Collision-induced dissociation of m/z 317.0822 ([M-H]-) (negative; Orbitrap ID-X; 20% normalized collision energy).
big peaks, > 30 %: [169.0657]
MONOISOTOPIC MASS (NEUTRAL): 318.0892. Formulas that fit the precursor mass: C20H14O4 (+0.8 ppm), C13H14N6O2S (-1.3 ppm), C10H12F2N6O4 (+2.1 ppm), C11H20ClFO7 (+4.1 ppm), C8H17F3N6S2 (-4.2 ppm); 35 CHNOPSFCl formulas within 5 ppm. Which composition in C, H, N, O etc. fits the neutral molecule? C20H14O4. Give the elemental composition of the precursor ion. C20H13O4-. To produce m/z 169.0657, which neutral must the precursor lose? C8H4O3. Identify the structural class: Benzene and substituted derivatives / Benzophenones. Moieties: carboxylic acid; ketone; phenol; benzene ring. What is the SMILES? O=C(O)c1ccccc1C(=O)c1ccc(O)c(-c2ccccc2)c1. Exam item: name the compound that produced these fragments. Fendizoic acid.
